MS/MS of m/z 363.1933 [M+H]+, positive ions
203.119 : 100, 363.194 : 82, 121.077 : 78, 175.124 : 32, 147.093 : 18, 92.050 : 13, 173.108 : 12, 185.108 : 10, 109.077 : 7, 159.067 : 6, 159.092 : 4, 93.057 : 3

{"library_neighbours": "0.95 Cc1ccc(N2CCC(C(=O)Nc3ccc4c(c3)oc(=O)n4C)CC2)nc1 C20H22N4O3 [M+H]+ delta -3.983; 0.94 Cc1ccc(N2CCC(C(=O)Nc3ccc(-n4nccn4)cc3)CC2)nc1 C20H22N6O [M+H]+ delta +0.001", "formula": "C20H22N6O", "precursor_ion": "C20H23N6O+", "smiles": "n1c[nH]c(-c2ccc(NC(=O)C3CCN(c4ccc(C)cn4)CC3)cc2)n1", "instrument": "Bruker timsTOF Pro 2", "collision_energy": "stepped 20/40/60 eV", "ccs": "191.4"}
